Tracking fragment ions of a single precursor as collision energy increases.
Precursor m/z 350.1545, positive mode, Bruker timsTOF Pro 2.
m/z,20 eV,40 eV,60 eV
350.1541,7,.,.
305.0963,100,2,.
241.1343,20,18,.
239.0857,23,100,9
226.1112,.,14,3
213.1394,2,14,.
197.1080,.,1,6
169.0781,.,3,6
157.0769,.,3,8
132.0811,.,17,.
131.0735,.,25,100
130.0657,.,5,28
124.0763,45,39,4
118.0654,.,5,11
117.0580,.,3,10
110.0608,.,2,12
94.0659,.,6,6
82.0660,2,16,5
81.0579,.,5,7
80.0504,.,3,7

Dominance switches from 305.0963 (C15H17N2O3S+) to 131.0735 (C9H9N+) across the collision energy range.
1. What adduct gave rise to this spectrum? [M+H]+
2. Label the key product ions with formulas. 305.0963 C15H17N2O3S+; 241.1343 C15H17N2O+; 239.0857 C11H15N2O2S+; 226.1112 C14H14N2O+; 213.1394 C14H17N2+; 132.0811 C9H10N+; 131.0735 C9H9N+; 130.0657 C9H8N+
3. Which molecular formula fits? C17H23N3O3S
4. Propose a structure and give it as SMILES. CC(C)c1cnc(CN2CCc3ccc(S(=O)(=O)N(C)C)cc32)o1
5. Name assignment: N,N-dimethyl-1-{[5-(propan-2-yl)-1,3-oxazol-2-yl]methyl}-2,3-dihydro-1H-indole-6-sulfonamide
